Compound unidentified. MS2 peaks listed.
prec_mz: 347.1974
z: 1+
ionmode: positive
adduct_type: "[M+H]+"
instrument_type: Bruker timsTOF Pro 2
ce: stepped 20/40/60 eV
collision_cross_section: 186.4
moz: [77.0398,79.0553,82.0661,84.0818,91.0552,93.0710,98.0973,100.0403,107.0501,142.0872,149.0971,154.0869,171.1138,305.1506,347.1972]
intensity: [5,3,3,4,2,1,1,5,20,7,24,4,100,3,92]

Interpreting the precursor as [M+H]+ gives M = 347.1974 - 1.0073, i.e. 346.1901 Da.
Candidates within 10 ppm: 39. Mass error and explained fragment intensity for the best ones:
C12H26N8O2S +0.5 ppm, 100%
C19H26N2O4 +2.5 ppm, 100%
C14H27ClN6O2 +5.0 ppm, 100%
C13H27N6O3P +5.5 ppm, 100%
Coverage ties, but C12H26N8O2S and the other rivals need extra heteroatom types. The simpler C19H26N2O4 is right (+2.5 ppm; RDBE 8).
Interpretation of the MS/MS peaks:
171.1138 C8H15N2O2+, loss of C11H12O2
149.0971 C10H13O+, loss of C9H14N2O3
142.0872 C7H12NO2+, loss of C12H15NO2
107.0501 C7H7O+, loss of C12H20N2O3
100.0403 C4H6NO2+, loss of C15H21NO2
84.0818 C5H10N+, loss of C14H17NO4
77.0398 C6H5+, loss of C13H22N2O4; phenyl
Correct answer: O1CCN(CC2CCN(C(=O)Cc3cccc(OCCC)c3)C2)C1=O with formula C19H26N2O4
